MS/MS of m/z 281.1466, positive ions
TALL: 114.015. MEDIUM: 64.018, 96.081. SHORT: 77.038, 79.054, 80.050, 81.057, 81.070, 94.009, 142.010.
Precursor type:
[M+H-H2O]+
Elemental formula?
C15H20F2N2O2
Assign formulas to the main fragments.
114.015 C5H2F2N+; 96.081 C6H10N+; 64.018 C4H2N+
The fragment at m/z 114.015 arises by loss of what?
C10H17NO
Propose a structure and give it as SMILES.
Fc1cnc(C(=O)N2CCCC2(CO)CC(C)C)c(F)c1
Instrument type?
Bruker timsTOF Pro 2
CE:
60 eV
Collision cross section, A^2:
158.6
